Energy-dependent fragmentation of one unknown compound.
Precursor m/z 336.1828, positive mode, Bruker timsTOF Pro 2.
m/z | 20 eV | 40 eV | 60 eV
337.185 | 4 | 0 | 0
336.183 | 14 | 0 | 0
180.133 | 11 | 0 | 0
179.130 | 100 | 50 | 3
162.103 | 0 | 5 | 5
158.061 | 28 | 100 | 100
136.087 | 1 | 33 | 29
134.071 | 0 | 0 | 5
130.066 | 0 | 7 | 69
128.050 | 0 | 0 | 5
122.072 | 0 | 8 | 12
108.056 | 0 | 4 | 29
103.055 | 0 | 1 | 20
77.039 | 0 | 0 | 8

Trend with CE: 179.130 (C9H15N4+) dominant early, 158.061 (C10H8NO+) dominant late.
{"adduct": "[M+H]+", "fragments": "179.130 C9H15N4+; 158.061 C10H8NO+; 136.087 C7H10N3+; 130.066 C9H8N+; 122.072 C6H8N3+; 108.056 C5H6N3+", "formula": "C19H21N5O", "smiles": "Cc1[nH]c2ccccc2c1C(=O)N1CCCN(c2cccnn2)CC1"}
